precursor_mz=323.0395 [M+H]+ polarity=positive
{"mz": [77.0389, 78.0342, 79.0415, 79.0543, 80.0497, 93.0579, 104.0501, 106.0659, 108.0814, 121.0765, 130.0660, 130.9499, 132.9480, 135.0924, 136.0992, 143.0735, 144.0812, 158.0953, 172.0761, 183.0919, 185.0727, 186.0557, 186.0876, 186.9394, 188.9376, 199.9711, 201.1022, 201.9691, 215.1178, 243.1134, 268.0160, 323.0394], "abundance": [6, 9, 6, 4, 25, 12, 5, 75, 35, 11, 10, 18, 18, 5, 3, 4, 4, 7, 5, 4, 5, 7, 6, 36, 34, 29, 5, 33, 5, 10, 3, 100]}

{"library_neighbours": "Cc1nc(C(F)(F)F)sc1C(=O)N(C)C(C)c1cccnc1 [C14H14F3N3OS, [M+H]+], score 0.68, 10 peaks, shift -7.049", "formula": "C14H15BrN2O2", "fragments": "199.9711 C7H7BrNO+, 186.9394 C6H4BrO2+, 108.0814 C7H10N+, 106.0659 C7H8N+, 80.0497 C5H6N+", "groups": "amide; pyridine; furan; aryl bromide", "name": "5-bromo-N,3-dimethyl-N-[1-(pyridin-3-yl)ethyl]furan-2-carboxamide", "smiles": "Cc1cc(Br)oc1C(=O)N(C)C(C)c1cccnc1", "instrument": "Bruker timsTOF Pro 2", "collision_energy": "stepped 20/40/60 eV", "ccs": "170.2"}
